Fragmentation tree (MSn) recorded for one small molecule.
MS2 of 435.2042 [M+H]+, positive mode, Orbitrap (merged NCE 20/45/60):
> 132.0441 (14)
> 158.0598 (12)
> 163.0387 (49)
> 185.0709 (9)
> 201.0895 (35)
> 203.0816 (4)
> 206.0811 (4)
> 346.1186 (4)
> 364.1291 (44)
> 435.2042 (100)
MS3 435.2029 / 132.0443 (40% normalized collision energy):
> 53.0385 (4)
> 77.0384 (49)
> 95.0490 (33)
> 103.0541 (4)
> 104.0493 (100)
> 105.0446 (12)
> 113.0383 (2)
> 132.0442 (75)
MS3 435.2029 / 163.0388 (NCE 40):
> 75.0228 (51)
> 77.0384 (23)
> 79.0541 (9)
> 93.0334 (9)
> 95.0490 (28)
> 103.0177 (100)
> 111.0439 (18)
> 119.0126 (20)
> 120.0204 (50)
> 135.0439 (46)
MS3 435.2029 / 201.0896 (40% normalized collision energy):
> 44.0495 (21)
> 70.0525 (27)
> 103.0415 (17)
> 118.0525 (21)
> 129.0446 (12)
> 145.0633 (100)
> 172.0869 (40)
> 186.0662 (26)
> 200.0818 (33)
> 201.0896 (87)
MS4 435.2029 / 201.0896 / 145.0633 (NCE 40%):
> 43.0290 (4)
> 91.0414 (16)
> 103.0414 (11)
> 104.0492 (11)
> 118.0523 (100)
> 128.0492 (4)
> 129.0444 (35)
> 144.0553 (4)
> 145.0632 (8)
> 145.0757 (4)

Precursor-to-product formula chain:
C24H27N4O4+, minus C16H21N3O3 gives C8H6NO+
C24H27N4O4+, minus C15H20N4O gives C9H7O3+
C24H27N4O4+, minus C13H16NO3 gives C11H11N3O+, minus C3H4O gives C8H7N3+
formula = C24H26N4O4
smiles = COC(=O)c1ccc(C(=O)NCc2nn(CCN3CCCC3)c(=O)c3ccccc23)cc1
